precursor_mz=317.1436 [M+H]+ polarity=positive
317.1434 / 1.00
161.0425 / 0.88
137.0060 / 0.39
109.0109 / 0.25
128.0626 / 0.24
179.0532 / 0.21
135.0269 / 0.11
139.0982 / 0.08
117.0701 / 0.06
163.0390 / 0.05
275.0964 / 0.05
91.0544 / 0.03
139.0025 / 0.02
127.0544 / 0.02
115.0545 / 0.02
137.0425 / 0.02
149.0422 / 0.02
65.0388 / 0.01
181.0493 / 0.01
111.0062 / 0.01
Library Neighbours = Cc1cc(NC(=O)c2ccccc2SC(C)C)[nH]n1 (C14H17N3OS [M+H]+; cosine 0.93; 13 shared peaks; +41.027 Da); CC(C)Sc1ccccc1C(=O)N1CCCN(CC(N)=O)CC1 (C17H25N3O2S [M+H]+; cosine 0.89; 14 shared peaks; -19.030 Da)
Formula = C16H20N4OS
Smiles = CC(C)Sc1ccccc1C(=O)Nc1nnc2n1CCCC2
Instrument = Bruker timsTOF Pro 2
Collision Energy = stepped 20/40/60 eV
Ccs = 171.6
